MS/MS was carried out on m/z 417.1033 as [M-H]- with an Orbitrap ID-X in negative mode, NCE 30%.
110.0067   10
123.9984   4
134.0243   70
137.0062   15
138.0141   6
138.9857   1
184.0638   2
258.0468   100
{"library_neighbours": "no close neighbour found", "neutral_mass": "418.1100", "formula": "C22H18N4O3S", "fragments": "258.0468 C13H10N2O2S-, 137.0062 C7H5OS-, 134.0243 C7H4NO2-, 110.0067 C5H4NS-", "groups": "amide, thioether, benzene ring, pyridine", "name": "N-{4-[(5-PHENYL-1,3,4-OXADIAZOL-2-YL)METHOXY]PHENYL}-2-(PYRIDIN-4-YLSULFANYL)ACETAMIDE", "smiles": "O=C(CSc1ccncc1)Nc1ccc(OCc2nnc(-c3ccccc3)o2)cc1"}
